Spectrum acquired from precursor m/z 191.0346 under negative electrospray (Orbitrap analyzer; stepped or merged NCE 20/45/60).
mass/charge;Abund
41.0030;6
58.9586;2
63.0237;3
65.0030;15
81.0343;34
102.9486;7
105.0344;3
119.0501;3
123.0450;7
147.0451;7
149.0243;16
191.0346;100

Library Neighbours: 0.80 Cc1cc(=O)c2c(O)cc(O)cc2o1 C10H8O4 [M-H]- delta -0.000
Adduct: [M-H]-
Neutral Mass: 192.0423
Formula: C10H8O4
Precursor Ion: C10H7O4-
Np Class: Shikimates and Phenylpropanoids > Coumarins
Name: 3,4-Dehydro-6-hydroxymellein
Smiles: c12c(O)cc(O)cc1cc(C)oc2=O
Main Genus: Ceratocystis
